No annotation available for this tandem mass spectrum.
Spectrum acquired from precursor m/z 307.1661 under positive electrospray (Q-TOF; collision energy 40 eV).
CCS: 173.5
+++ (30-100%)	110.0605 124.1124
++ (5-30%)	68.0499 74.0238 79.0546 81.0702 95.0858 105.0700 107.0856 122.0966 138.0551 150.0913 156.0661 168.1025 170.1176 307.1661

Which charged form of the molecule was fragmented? [M+H]+
Formula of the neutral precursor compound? C16H22N2O4
Structure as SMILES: c1(C)noc(C)c1CC(=O)N1C(C(=O)O)CC2CCCCC21
